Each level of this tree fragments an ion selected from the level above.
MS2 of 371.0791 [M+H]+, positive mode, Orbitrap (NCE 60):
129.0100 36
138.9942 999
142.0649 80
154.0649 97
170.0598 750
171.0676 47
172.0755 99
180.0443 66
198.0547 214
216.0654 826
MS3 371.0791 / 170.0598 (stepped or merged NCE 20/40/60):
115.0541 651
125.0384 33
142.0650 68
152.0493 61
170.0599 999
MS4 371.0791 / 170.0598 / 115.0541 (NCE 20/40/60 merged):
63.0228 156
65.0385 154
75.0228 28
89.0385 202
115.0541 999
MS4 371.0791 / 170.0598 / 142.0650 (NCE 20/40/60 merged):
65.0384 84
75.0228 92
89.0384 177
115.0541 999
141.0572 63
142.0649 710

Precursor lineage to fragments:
C19H16ClN2O4+, minus C8H8ClNO3 gives C11H8NO+, minus C2HNO gives C9H7+
C19H16ClN2O4+, minus C8H8ClNO3 gives C11H8NO+, minus CO gives C10H8N+
Which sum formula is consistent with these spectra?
C19H15ClN2O4
What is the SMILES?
O=C(NC(Cc1cc(=O)[nH]c2ccccc12)C(=O)O)c1ccccc1Cl
